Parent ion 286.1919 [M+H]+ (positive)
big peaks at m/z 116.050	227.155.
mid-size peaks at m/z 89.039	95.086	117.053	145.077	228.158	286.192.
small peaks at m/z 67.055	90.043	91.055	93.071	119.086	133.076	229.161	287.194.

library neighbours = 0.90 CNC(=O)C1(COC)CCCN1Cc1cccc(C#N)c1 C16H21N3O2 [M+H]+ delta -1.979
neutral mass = 285.1841
formula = C17H23N3O
fragments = 227.155 C15H19N2+; 116.050 C8H6N+; 89.039 C7H5+
smiles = C(#N)c1ccc(CNC(CC(N)=O)C2CCCCC2)cc1
instrument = Bruker timsTOF Pro 2
collision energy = 20/40/60 eV combined
ccs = 176.2
